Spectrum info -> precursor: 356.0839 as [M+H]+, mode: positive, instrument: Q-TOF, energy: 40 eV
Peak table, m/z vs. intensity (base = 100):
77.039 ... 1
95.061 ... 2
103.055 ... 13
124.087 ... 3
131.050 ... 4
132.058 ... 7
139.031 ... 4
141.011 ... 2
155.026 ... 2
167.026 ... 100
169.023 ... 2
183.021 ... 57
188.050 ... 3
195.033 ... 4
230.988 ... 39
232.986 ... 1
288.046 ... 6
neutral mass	355.0757
formula	C15H18ClN3O3S
smiles	c1cnn(CCN(C)S(=O)(=O)c2cc(Cl)c3c(c2)CC(C)O3)c1
